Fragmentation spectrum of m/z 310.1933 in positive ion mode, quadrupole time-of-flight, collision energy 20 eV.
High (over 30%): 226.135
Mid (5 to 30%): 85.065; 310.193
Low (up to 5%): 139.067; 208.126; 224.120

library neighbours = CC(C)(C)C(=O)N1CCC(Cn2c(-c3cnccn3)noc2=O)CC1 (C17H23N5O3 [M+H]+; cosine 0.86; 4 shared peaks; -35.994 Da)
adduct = [M+H]+
neutral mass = 309.1853
candidate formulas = C18H28ClNO (+0.3 ppm), C13H25F2N3O3 (-1.2 ppm), C16H24FN3O2 (+2.5 ppm), C11H25ClFN7 (+5.3 ppm), C11H27N5O3S (+8.3 ppm); 14 CHNOPSFCl formulas within 10 ppm
formula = C16H24FN3O2
fragments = 226.135 C11H17FN3O+, 139.067 C7H8FN2+, 85.065 C5H9O+
smiles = O(CCN1CCN(c2ccc(F)cn2)CC1)C1CCCCO1
